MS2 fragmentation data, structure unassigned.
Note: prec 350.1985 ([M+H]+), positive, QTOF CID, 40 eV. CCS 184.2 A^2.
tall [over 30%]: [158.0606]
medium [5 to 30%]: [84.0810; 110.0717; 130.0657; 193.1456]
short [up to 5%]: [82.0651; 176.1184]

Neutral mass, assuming [M+H]+: 350.1985 - 1.0073 = 349.1912 Da.
Only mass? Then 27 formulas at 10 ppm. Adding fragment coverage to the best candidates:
C17H24FN5O2 -0.5 ppm, 100%
C20H23N5O +2.8 ppm, 100%
C19H27NO5 +6.6 ppm, 100%
C20H23N5O and C19H27NO5 explain the fragments about equally well. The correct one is C20H23N5O (+2.8 ppm, RDBE 12).
Given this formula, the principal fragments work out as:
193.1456 C10H17N4+, loss of C10H7NO
176.1184 C10H14N3+, loss of C10H10N2O
158.0606 C10H8NO+, loss of C10H16N4
130.0657 C9H8N+, loss of C11H16N4O; indolylmethyl (quinolinium)
110.0717 C5H8N3+, loss of C15H16N2O
84.0810 C5H10N+, loss of C15H14N4O; tetrahydropyridinium (piperidine type)
Answer: C20H23N5O, Cc1ccc(NC2CCN(C(=O)c3c(C)[nH]c4ccccc34)CC2)nn1
